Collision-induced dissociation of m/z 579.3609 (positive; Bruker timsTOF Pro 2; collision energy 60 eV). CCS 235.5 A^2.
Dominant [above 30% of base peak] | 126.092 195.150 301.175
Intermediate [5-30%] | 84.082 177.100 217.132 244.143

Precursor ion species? [2M+Na]+. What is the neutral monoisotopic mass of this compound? 278.1855. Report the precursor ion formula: C26H44N12NaO2+. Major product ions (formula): 301.175 C13H22N6NaO+, 217.132 C11H18N2NaO+, 195.150 C11H19N2O+, 177.100 C8H14N2NaO+, 126.092 C7H12NO+, 84.082 C5H10N+. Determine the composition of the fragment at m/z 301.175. C13H22N6NaO+. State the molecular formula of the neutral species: C13H22N6O. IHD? 6. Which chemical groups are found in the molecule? amide; tertiary amine; pyrrolidine. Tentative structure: CC(=O)N(CC1CCCN1Cc1nnnn1C)C1CC1.
